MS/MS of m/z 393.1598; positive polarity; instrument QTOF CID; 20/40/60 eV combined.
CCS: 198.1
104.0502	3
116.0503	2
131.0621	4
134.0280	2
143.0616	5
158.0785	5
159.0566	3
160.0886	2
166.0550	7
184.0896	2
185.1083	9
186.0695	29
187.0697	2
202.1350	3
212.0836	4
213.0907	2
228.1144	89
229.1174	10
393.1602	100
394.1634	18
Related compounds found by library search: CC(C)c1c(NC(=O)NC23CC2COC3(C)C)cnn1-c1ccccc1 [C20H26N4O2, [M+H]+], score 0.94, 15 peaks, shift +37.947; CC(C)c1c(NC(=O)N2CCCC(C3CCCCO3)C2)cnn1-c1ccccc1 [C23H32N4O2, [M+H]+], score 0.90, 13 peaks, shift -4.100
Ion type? [M+H]+
Proposed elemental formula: C18H24N4O4S
Neutral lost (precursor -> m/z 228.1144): C5H11NO3S
Can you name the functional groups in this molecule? sulfone, methoxy, urea, benzene ring, pyrazole
Structure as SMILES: COC1CS(=O)(=O)CC1NC(=O)Nc1cnn(-c2ccccc2)c1C(C)C
